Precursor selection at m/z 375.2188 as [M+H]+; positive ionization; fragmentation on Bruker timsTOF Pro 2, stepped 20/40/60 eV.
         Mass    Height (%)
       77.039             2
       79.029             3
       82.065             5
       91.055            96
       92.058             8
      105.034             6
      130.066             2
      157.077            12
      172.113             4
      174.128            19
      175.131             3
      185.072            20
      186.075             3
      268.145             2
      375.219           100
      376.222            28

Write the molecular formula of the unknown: C23H26N4O
Translate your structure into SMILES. O=C(NC1CCN(Cc2ccccc2)CC1)c1ccc(Cn2cccn2)cc1
